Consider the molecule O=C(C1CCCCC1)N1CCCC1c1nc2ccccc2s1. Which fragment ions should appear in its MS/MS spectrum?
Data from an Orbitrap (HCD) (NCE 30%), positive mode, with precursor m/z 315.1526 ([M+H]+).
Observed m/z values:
high (30-100%): 70.0650 [C4H8N+]; 83.0854 [C6H11+]; 136.0215 [C7H6NS+]; 188.0528 [C11H10NS+]; 205.0795 [C11H13N2S+]; 315.1524 [C18H23N2OS+]
mid (5-30%): 55.0542 [C4H7+]
low (0-5%): 111.0803 [C7H11O+]
